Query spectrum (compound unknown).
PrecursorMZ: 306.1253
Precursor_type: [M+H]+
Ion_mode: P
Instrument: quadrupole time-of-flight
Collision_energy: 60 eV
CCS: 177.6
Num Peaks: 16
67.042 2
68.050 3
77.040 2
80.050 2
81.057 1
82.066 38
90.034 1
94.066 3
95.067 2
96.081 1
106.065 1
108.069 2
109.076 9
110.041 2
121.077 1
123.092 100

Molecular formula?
C15H16FN3O3
Top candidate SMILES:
Cc1nn(C)c(C)c1CC(=O)Nc1cc(C(=O)O)ccc1F
